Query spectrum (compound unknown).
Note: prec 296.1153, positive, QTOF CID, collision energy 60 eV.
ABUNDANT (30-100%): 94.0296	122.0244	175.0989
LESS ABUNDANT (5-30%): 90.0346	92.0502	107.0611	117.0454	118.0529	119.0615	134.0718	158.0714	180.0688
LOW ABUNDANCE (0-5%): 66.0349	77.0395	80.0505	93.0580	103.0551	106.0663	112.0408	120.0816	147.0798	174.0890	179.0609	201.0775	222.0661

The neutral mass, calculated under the [M+H]+ assumption, is 296.1153 - 1.0073 = 295.1080 Da.
My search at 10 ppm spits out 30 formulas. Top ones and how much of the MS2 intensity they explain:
C12H14FN5O3 -0.1 ppm, 98%
C15H13N5O2 +3.7 ppm, 100%
C12H17N5O2S -7.7 ppm, 99%
Tied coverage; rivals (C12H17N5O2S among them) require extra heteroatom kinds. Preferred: C15H13N5O2, +3.7 ppm, RDBE 12.
Main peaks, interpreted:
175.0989 C9H11N4+, loss of C6H3NO2
122.0244 C6H4NO2+, loss of C9H10N4
94.0296 C5H4NO+, loss of C10H10N4O
92.0502 C6H6N+, loss of C9H8N4O2
90.0346 C6H4N+, loss of C9H10N4O2
Fragments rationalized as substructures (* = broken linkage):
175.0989 *Nc1cccc(-c2n[nH]c(C)n2)c1
122.0244 *C(=O)c1cccnc1O
94.0296 *c1cccnc1O
92.0502 *Nc1cccc(*)c1
The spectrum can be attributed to 2-hydroxy-N-[3-(5-methyl-1H-1,2,4-triazol-3-yl)phenyl]pyridine-3-carboxamide, C15H13N5O2, Cc1nc(-c2cccc(NC(=O)c3cccnc3O)c2)n[nH]1.
